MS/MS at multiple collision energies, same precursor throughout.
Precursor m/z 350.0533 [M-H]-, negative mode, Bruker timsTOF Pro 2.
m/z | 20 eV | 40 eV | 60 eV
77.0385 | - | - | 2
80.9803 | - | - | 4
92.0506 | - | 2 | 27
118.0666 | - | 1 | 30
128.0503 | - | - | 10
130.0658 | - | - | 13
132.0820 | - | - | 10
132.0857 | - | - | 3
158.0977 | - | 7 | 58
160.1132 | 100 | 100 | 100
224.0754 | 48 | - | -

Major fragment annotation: 224.0754 C11H14NO2S-, 160.1132 C11H14N-, 158.0977 C11H12N-, 130.0658 C9H8N-, 118.0666 C8H8N-, 92.0506 C6H6N-. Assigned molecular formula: C16H17NO4S2. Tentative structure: O=C(O)c1csc(S(=O)(=O)N(CC2CCC2)c2ccccc2)c1. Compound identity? 5-[(cyclobutylmethyl)(phenyl)sulfamoyl]thiophene-3-carboxylic acid.
